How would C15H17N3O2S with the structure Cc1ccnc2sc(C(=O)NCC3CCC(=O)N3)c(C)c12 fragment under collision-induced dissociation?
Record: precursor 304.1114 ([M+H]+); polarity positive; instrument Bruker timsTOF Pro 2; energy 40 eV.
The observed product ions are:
• 192.0298=62
• 190.0325=999 = C10H8NOS+
• 164.0520=22 = C9H10NS+
• 162.0374=200 = C9H8NS+
• 118.0654=97
CCS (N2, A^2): 172.4
